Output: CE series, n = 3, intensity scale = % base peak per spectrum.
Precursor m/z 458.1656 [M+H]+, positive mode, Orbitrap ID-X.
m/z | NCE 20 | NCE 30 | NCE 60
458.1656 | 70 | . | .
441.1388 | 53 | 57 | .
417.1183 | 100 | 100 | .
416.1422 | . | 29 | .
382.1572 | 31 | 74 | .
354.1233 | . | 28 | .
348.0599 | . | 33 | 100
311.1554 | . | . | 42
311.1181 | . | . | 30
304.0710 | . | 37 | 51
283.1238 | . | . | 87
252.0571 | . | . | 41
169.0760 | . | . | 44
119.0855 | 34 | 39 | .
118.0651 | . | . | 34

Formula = C25H23N5O2S
Name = bisindolylmaleimide IX
Smiles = Cn1cc(C2=C(c3cn(CCCSC(=N)N)c4ccccc34)C(=O)NC2=O)c2ccccc21
